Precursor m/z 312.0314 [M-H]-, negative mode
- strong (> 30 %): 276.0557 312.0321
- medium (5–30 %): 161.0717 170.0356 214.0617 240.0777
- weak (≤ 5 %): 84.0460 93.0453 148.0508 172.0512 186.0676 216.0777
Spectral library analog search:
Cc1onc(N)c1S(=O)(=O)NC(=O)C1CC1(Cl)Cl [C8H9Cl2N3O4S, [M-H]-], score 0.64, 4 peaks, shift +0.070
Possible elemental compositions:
C13H13Cl2N3O2 (+0.6 ppm), C8H12FN3O7S (+2.2 ppm), C11H11F4NO3S (-2.9 ppm); 72 CHNOPSFCl formulas within 10 ppm
What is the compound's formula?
C13H13Cl2N3O2
What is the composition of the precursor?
C13H12Cl2N3O2-
Determine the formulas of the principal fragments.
276.0557 C13H11ClN3O2-, 240.0777 C13H10N3O2-, 214.0617 C11H8N3O2-, 186.0676 C10H8N3O-, 170.0356 C9H4N3O-, 161.0717 C9H9N2O-, 148.0508 C7H6N3O-, 93.0453 C5H5N2-
What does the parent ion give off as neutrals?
ClH (hydrogen chloride) to 276.0557
Can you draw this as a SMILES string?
O=C(NCC=C(Cl)Cl)c1ccnc(NC(=O)C2CC2)c1
Putative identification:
2-cyclopropaneamido-N-(3,3-dichloroprop-2-en-1-yl)pyridine-4-carboxamide
Instrument:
Bruker timsTOF Pro 2
Collision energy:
20/40/60 eV combined
CCS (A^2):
175.4
